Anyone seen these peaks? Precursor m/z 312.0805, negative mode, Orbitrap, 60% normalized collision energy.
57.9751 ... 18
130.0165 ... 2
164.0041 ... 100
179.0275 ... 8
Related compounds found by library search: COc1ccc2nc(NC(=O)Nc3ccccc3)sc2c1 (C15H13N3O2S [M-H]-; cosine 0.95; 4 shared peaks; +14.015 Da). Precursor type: [M-H]-. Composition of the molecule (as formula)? C16H15N3O2S. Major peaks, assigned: 179.0275 C8H7N2OS-, 164.0041 C7H4N2OS-. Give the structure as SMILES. c1ccc(C)cc1NC(=O)Nc1nc2ccc(OC)cc2s1.
